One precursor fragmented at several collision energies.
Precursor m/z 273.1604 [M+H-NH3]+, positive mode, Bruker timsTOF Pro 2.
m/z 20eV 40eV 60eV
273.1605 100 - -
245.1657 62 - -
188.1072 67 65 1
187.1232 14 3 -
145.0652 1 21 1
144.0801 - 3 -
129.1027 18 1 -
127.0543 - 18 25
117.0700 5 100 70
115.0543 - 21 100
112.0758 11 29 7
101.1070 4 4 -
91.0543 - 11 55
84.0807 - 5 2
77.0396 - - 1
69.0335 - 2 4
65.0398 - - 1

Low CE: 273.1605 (C16H21N2O2+) most intense. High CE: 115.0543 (C9H7+) most intense.
1. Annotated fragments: 245.1657 C15H21N2O+; 188.1072 C12H14NO+; 187.1232 C12H15N2+; 145.0652 C10H9O+; 129.1027 C6H13N2O+; 127.0543 C10H7+; 117.0700 C9H9+; 115.0543 C9H7+
2. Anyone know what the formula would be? C16H23N3O2
3. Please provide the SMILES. CC1(C)C(=O)NCCN1C(=O)CCC(N)c1ccccc1
